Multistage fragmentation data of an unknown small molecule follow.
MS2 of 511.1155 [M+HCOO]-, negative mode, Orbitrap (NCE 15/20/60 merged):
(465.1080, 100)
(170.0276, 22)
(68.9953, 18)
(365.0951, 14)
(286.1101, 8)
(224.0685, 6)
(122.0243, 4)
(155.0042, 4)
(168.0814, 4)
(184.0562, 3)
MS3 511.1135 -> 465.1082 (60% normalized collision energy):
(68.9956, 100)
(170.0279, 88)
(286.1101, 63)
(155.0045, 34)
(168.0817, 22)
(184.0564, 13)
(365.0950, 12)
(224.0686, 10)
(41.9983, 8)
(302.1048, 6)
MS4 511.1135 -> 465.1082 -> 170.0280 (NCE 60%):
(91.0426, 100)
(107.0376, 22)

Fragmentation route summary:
C23H22F3N2O6S- -(CH2O2)-> C22H20F3N2O4S- -(C15H12F3NO2)-> C7H8NO2S-
Formula: C22H21F3N2O4S
Class: Anilides
Smiles: Cc1c(C(=O)Nc2ccc(S(C)(=O)=O)cc2)cn(CCO)c1-c1ccccc1C(F)(F)F
Name: Esaxerenone
